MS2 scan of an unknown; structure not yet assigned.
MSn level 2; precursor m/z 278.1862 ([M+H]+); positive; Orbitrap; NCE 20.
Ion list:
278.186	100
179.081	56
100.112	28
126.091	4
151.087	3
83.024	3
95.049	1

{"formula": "C15H23N3O2", "smiles": "Cc1noc(C2C(C(=O)N3CCCCCC3)C2(C)C)n1"}
